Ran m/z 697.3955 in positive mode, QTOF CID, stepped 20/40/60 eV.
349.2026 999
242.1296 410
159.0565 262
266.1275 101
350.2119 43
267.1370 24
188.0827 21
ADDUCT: [2M+H]+
FORMULA: C21H24N4O
PRECURSOR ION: C42H49N8O2+
RDBE: 12
GROUPS: amide, aniline nitrogen, benzene ring, pyridine, piperidine, imidazole
SMILES: Cc1ccn2cc(C(=O)N3CCC(Nc4ccccc4C)CC3)nc2c1
NAME: 1-{7-methylimidazo[1,2-a]pyridine-2-carbonyl}-N-(2-methylphenyl)piperidin-4-amine
